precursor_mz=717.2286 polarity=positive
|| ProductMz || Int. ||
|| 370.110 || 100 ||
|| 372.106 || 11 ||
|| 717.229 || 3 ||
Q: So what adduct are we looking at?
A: [2M+Na]+
Q: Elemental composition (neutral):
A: C18H19ClFN3O
Q: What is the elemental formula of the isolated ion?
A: C36H38Cl2F2N6NaO2+
Q: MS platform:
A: Bruker timsTOF Pro 2
Q: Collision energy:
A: 20 eV
Q: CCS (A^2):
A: 250.9
